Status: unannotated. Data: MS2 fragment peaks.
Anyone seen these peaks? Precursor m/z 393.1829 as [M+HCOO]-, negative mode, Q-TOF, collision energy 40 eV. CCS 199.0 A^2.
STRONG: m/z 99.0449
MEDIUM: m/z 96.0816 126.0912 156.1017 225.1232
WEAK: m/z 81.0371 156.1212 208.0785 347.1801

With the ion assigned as [M+HCOO]-, the free molecule has mass 393.1829 - 44.9982 = 348.1847.
Formula: C19H25FN2O3, -0.6 ppm, RDBE 8 (one of 40 candidates at 10 ppm).
What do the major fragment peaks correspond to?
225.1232 C11H17N2O3-, loss of C9H9FO2
156.1017 C8H14NO2-, loss of C12H12FNO3
126.0912 C7H12NO-, loss of C13H14FNO4
99.0449 C5H7O2-, loss of C15H19FN2O3
96.0816 C6H10N-, loss of C14H16FNO5
Name: 1-methyl-N-[(1r,3r)-3-(3-fluorophenyl)cyclobutyl]-2,6-dioxa-9-azaspiro[4.5]decane-9-carboxamide; Formula: C19H25FN2O3; SMILES: CC1OCCC12CN(C(=O)NC1CC(c3cccc(F)c3)C1)CCO2
